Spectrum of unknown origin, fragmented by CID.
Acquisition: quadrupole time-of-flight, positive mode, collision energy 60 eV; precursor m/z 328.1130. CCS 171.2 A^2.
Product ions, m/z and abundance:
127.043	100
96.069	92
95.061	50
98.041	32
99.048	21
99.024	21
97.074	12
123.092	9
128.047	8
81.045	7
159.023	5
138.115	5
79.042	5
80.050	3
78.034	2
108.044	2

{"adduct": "[M+H]+", "formula": "C14H18FN3O3S", "smiles": "Cc1nn(C(C)C)c(C)c1S(=O)(=O)Nc1cc(O)ccc1F"}
